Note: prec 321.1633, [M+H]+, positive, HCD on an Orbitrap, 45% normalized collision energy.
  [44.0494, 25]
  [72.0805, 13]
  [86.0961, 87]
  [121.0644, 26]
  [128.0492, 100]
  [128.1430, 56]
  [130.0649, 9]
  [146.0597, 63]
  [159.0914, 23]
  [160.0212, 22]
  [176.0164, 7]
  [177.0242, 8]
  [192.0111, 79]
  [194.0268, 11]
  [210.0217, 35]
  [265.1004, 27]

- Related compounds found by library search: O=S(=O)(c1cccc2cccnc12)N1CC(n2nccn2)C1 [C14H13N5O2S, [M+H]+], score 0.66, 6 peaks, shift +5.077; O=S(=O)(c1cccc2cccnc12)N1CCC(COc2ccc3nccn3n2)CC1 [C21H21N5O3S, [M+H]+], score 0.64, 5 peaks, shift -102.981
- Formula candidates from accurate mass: C17H24N2O2S (+0.5 ppm), C10H24N8S2 (-1.6 ppm), C16H26ClFO3 (+1.8 ppm), C15H26FO4P (+2.3 ppm), C12H19F3N6O (-3.8 ppm); 15 CHNOPSFCl formulas within 5 ppm
- What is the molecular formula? C17H24N2O2S
- What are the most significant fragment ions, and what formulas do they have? 265.1004 C13H17N2O2S+; 192.0111 C9H6NO2S+; 128.1430 C8H18N+; 128.0492 C9H6N+; 86.0961 C5H12N+
- Name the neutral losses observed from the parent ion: C4H8 (butene) to 265.1004
- Output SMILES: CCCCN(CCCC)S(=O)(=O)c1cccc2cccnc12
- What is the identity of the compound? N,N-dibutyl-8-quinolinesulfonamide
